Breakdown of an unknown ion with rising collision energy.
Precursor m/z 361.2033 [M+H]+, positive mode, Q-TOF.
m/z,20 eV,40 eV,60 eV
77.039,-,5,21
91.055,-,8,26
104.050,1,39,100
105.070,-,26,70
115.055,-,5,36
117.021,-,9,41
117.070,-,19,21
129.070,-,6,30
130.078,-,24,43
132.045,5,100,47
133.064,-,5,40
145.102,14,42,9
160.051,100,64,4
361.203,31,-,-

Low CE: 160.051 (C8H6N3O+) most intense. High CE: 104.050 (C7H6N+) most intense.
- Fragmentation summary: 160.051 C8H6N3O+; 145.102 C11H13+; 130.078 C10H10+; 129.070 C10H9+; 117.070 C9H9+; 115.055 C9H7+; 105.070 C8H9+; 104.050 C7H6N+
- Chemical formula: C22H24N4O
- Candidate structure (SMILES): Cc1ccccc1C1CC(N(C(=O)c2ccc3c(c2)nnn3C)C2CC2)C1
